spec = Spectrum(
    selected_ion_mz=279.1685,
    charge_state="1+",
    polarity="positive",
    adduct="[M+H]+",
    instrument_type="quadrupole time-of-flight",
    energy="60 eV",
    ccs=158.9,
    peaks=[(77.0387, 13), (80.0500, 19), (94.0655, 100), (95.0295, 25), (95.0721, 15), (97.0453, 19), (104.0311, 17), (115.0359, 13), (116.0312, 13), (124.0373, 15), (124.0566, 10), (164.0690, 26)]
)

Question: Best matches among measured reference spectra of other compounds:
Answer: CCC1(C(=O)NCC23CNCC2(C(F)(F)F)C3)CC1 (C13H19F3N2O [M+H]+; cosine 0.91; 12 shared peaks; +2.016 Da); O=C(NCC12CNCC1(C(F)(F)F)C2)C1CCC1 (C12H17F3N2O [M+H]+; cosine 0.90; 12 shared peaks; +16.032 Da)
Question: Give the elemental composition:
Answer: C13H21F3N2O
Question: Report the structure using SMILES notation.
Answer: C1NCC2(CNC(=O)C(C)(C)CC)CC12C(F)(F)F
